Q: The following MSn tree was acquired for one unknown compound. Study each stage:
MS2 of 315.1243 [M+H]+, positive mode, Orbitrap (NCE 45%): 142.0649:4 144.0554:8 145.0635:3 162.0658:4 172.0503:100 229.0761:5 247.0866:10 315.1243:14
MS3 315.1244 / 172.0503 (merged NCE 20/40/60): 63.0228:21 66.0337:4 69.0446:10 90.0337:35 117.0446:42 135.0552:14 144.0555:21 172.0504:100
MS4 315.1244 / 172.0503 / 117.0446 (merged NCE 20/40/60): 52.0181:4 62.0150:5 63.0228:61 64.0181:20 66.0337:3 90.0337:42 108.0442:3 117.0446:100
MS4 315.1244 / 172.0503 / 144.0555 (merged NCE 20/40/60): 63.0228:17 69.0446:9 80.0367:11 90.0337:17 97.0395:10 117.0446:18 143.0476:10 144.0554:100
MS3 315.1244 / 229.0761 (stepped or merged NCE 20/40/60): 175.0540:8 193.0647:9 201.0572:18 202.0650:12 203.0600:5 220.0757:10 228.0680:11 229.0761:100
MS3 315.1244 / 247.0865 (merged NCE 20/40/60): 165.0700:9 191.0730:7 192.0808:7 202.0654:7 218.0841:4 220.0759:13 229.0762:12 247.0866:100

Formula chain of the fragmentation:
C19H15N4O+, minus C10H9N gives C9H6N3O+, minus C2HNO gives C7H5N2+
C19H15N4O+, minus C10H9N gives C9H6N3O+, minus CO gives C8H6N3+
C19H15N4O+, minus C3H6N2O gives C16H9N2+
C19H15N4O+, minus C3H4N2 gives C16H11N2O+
1. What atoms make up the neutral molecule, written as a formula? C19H14N4O
2. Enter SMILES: O=C(Nc1ccc2ccccc2c1)c1ccc(-n2cccn2)nc1
